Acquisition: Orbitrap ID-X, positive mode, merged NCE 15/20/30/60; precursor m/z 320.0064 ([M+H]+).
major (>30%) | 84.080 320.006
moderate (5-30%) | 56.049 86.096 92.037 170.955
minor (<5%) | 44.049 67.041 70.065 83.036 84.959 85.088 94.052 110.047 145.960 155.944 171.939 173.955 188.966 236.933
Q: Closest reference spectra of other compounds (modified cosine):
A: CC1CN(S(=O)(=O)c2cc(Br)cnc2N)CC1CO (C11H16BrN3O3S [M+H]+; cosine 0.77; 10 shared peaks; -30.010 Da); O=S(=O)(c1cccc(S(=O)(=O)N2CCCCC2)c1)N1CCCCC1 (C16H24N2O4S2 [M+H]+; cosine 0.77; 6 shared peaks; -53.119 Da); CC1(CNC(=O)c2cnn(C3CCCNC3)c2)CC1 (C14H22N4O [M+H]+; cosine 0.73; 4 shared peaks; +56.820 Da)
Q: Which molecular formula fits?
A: C10H14BrN3O2S
Q: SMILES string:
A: Nc1ncc(Br)cc1S(=O)(=O)N1CCCCC1
